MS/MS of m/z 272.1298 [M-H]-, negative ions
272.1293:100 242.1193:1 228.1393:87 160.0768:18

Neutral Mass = 273.1365
Formula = C16H19NO3
Neutral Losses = CO2 (carbon dioxide) to 228.1393
Smiles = c1cc2c(cc1C(=O)N1CCC(C)(C(=O)O)C1)CCC2
Instrument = Bruker timsTOF Pro 2
Collision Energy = 20 eV
Ccs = 185.6
